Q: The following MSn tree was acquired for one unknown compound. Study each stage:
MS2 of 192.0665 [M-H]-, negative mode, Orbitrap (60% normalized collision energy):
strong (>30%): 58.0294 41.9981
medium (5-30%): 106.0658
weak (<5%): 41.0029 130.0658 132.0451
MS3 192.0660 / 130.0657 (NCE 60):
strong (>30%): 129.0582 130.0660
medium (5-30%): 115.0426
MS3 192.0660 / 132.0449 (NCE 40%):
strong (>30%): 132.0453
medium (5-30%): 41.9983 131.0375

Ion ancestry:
C10H10NO3-, minus CH2O3 gives C9H8N-
C10H10NO3-, minus C2H4O2 gives C8H6NO-
FORMULA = C10H11NO3
NAME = 3-ACETAMIDO-2-METHYLBENZOIC ACID
SMILES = O=C(O)c1cccc(NC(C)=O)c1C
